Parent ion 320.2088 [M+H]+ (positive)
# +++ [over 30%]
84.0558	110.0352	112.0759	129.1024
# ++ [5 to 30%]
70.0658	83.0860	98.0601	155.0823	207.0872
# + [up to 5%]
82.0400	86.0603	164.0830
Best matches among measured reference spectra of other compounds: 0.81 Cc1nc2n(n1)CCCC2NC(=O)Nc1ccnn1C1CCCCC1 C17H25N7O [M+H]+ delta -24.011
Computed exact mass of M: 319.2008
Identify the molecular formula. C16H25N5O2
Which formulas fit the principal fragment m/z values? 129.1024 C6H13N2O+, 112.0759 C6H10NO+, 110.0352 C4H4N3O+, 98.0601 C5H8NO+, 84.0558 C3H6N3+
If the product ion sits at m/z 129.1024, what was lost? C10H13N3O
Tentative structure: O=C1CCC(NC(=O)Nc2ccnn2C2CCCCC2)CN1C
Instrument: Bruker timsTOF Pro 2
Which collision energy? 40 eV
CCS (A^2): 178.6
